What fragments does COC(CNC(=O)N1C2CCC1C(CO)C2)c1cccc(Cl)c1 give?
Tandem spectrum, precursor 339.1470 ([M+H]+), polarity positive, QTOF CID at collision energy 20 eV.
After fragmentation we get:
93.071 = 7 [C7H9+]; 111.081 = 27 [C7H11O+]; 128.107 = 31 [C7H14NO+]; 154.042 = 29 [C8H9ClN+]; 154.087 = 58 [C8H12NO2+]; 186.069 = 15 [C9H13ClNO+]; 307.121 = 100 [C16H20ClN2O2+]; 339.147 = 71 [C17H24ClN2O3+]
CCS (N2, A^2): 176.5
